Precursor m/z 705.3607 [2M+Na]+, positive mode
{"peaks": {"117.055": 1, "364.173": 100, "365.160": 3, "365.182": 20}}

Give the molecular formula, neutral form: C18H23N5O2
Best-matching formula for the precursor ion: C36H46N10NaO4+
MS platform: Bruker timsTOF Pro 2
Collision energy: 60 eV
CCS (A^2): 255.7
